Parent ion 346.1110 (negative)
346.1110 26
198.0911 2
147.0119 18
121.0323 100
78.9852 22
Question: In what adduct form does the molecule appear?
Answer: [M-H]-
Question: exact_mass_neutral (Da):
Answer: 347.1191
Question: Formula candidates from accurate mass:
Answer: C18H21NO4S (-2.5 ppm), C11H21ClF3N5S (+7.1 ppm), C16H18ClN5O2 (+9.7 ppm); 73 CHNOPSFCl formulas within 10 ppm
Question: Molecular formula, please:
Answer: C18H21NO4S
Question: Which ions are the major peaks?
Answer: 147.0119 C5H7O3S-; 121.0323 C4H9O2S-; 78.9852 CH3O2S-
Question: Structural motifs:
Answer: amide; sulfone; benzene ring
Question: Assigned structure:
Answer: c1cc(NC(=O)CS(=O)(=O)C(C)C)ccc1Oc1cccc(C)c1
Question: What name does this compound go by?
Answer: N-[4-(3-methylphenoxy)phenyl]-2-(propane-2-sulfonyl)acetamide
Question: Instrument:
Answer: Bruker timsTOF Pro 2
Question: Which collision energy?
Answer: 20 eV
Question: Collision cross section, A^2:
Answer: 208.4
